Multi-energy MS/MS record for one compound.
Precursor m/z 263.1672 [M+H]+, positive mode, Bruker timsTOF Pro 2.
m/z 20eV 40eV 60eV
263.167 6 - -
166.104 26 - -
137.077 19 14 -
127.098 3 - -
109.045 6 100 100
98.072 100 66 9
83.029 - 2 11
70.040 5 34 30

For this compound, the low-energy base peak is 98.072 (C4H8N3+) and the high-energy base peak is 109.045 (C7H6F+).
{"fragments": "166.104 C10H13FN+; 137.077 C9H10F+; 109.045 C7H6F+; 98.072 C4H8N3+; 70.040 C2H4N3+", "formula": "C14H19FN4", "smiles": "CCn1cnnc1CNC(C)Cc1ccc(F)cc1"}
